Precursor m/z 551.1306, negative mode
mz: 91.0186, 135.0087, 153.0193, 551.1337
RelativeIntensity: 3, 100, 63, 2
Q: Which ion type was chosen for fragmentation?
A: [M-H]-
Q: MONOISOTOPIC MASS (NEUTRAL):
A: 552.1376
Q: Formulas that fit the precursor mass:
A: C28H23ClF2N4O4 (+0.5 ppm), C28H25F5O4S (-2.7 ppm), C26H28ClF3N4S2 (-3.1 ppm), C34H18F2N4O2 (-3.5 ppm), C14H27Cl2F5N8O5 (-4.1 ppm); 362 CHNOPSFCl formulas within 5 ppm
Q: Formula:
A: C28H23ClF2N4O4
Q: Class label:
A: Benzene and substituted derivatives / Anilides
Q: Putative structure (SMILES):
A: Cc1cnc(Cl)nc1-c1ccc(N(Cc2ccc(CNC(=O)C(F)F)cc2)C(=O)c2ccc(O)cc2O)cc1
Q: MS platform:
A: Orbitrap ID-X
Q: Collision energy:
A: NCE 20
